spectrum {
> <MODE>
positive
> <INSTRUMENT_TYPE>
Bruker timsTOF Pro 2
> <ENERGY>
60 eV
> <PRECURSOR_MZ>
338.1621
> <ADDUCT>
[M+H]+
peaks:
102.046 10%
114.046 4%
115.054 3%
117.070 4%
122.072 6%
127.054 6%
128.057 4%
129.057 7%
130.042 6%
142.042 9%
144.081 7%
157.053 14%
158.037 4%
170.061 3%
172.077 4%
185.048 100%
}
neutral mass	337.1539
formula	C18H19N5O2
rdbe	12
groups	amide, methoxy, aniline nitrogen, benzene ring, pyrimidine
name	4-(2-methoxyphenyl)-N-{2-[(pyrimidin-2-yl)amino]ethyl}-1H-pyrrole-3-carboxamide
smiles	COc1ccccc1-c1c[nH]cc1C(=O)NCCNc1ncccn1
